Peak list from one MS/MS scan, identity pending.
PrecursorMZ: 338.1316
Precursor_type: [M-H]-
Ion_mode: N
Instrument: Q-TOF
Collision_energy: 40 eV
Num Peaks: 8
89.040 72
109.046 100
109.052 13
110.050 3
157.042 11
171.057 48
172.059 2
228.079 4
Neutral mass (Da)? 339.1383. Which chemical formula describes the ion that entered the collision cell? C19H17FN3O2-. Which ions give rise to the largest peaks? 171.057 C10H7N2O-; 109.046 C7H6F-; 89.040 C7H5-. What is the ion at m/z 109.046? C7H6F-. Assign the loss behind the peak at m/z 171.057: C9H10FNO. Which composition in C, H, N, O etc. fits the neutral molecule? C19H18FN3O2. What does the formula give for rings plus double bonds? 12. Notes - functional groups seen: amide; benzene ring; indole; aryl fluoride. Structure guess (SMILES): c1c(NC(=O)c2cc(C)ccc2F)ccc2ccn(CC(=O)NC)c12.
